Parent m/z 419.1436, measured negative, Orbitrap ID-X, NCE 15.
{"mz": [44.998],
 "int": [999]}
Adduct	[M+HCOO]-
Formula	C17H21F3N2O4
Rdbe	7
Smiles	CC(=O)N1CC(O)CC1C(=O)N(C)Cc1ccc(OCC(F)(F)F)cc1
